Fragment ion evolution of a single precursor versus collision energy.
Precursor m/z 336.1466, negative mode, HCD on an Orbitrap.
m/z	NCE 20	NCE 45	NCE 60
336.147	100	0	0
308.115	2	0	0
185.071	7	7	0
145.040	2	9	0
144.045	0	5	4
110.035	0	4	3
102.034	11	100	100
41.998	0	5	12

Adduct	[M-H]-
Fragments	41.998 CNO-
Formula	C18H19N5O2
Name	4-CYANO-N-[1-(3-ETHOXYPYRAZIN-2-YL)PYRROLIDIN-3-YL]BENZAMIDE
Smiles	CCOc1nccnc1N1CCC(NC(=O)c2ccc(C#N)cc2)C1
